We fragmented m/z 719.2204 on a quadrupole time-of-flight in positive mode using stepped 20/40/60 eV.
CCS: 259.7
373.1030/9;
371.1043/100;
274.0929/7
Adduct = [2M+Na]+
Formula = C17H20N2O4S
Precursor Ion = C34H40N4NaO8S2+
